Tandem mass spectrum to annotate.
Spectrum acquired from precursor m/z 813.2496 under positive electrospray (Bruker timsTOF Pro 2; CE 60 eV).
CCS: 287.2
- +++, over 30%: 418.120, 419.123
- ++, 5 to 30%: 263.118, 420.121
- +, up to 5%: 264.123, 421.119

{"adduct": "[2M+Na]+", "formula": "C21H21N3O3S", "smiles": "CCOc1ccc(C(=O)N2CSCC2C(=O)Nc2ccc3[nH]ccc3c2)cc1"}
